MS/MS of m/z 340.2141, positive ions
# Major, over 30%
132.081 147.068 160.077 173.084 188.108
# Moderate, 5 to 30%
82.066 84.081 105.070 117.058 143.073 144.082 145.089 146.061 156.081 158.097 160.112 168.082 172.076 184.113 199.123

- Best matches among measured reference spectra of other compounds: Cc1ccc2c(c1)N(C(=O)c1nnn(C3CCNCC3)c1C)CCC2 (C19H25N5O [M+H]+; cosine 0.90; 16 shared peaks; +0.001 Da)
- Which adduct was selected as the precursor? [M+H]+
- Possible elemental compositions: C17H30N3O2P (-2.2 ppm), C19H25N5O (+2.7 ppm), C14H25F4N5 (+6.5 ppm), C16H35ClNO2P (-7.6 ppm); 21 CHNOPSFCl formulas within 10 ppm
- Chemical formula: C19H25N5O
- Functional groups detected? amide; secondary amine; benzene ring; piperidine
- Annotated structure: Cc1ccc2c(c1)CCCN2C(=O)c1nnn(C2CCNCC2)c1C
- MS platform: Bruker timsTOF Pro 2
- Collision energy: 60 eV
- Collision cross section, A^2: 190.8
